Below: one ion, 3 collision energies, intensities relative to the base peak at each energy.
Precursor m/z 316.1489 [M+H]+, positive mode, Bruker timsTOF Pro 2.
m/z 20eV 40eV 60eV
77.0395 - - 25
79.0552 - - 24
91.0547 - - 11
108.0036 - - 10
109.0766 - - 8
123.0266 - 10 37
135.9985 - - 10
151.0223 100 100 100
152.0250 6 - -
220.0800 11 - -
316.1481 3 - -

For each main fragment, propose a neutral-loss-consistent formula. 220.0800 C12H14NOS+, 151.0223 C8H7OS+, 123.0266 C7H7S+, 79.0552 C6H7+, 77.0395 C6H5+
Identify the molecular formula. C17H21N3OS
Annotated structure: CSc1ccccc1C(=O)N1CCCC1c1c(C)n[nH]c1C
